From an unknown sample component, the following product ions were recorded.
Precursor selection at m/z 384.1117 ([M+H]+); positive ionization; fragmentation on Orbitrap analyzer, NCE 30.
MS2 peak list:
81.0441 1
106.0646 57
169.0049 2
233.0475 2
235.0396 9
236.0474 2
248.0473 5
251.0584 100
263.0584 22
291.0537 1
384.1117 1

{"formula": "C20H18ClN3O3", "smiles": "COc1ccc(-c2ccc(C=NNC(=O)CNc3ccccc3)o2)cc1Cl"}
